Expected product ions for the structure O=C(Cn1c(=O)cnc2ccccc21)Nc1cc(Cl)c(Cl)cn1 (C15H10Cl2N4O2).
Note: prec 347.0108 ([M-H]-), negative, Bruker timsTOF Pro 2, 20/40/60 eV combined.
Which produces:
77.0404   3
102.0348   6
117.0463   12 (C7H5N2-)
129.0457   12 (C8H5N2-)
130.0535   4 (C8H6N2-)
131.0618   45 (C8H7N2-)
145.0405   49 (C8H5N2O-)
159.0563   87 (C9H7N2O-)
160.9679   32 (C5H3Cl2N2-)
185.0360   17 (C10H5N2O2-)
186.9460   3 (C6HCl2N2O-)
347.0117   100 (C15H9Cl2N4O2-)
Collision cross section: 177.3
